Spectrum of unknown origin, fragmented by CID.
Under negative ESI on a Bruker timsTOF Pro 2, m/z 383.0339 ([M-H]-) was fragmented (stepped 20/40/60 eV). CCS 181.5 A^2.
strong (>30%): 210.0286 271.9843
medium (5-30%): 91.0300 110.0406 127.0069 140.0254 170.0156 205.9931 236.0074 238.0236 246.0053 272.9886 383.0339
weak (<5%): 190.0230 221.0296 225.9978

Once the [M-H]- adduct is accounted for, M = 383.0339 + 1.0073 = 384.0412 Da.
Of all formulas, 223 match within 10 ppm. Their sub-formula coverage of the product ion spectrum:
C11H7ClF2N10O2 +0.5 ppm, 100%
C12H11F3N2O9 -1.3 ppm, 100%
C16H9ClF4N4O +2.8 ppm, 100%
The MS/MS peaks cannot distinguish C16H9ClF4N4O from C12H11F3N2O9. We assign C16H9ClF4N4O (+2.8 ppm error, RDBE 12).
Taking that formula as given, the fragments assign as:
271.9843 C10H2ClF3N3O-, loss of C6H6FN
246.0053 C9H4ClF3N3-, loss of C7H4FNO
238.0236 C10H3F3N3O-, loss of C6H5ClFN
236.0074 C10HF3N3O-, loss of C6H7ClFN
225.9978 C9H3ClF2N3-, loss of C7H5F2NO
210.0286 C9H3F3N3-, loss of C7H5ClFNO
205.9931 C9H2ClFN3-, loss of C7H6F3NO
140.0254 C8H2N3-, loss of C8H6ClF4NO
110.0406 C6H5FN-, loss of C10H3ClF3N3O
Compound: O=C(Nc1cccc(F)c1)c1cnn(-c2ncccc2Cl)c1C(F)(F)F; Formula: C16H9ClF4N4O
